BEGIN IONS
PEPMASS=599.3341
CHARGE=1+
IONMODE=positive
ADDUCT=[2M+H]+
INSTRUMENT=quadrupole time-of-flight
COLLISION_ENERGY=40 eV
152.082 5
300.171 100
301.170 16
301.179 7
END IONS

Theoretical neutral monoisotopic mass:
299.1634
Key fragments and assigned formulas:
300.171 C17H22N3O2+; 152.082 C7H10N3O+
Which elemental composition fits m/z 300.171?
C17H22N3O2+
Formula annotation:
C17H21N3O2
double_bond_equivalents:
9
Structure, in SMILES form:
CCC(NC(=O)c1ccnc(NC)c1)c1ccccc1OC
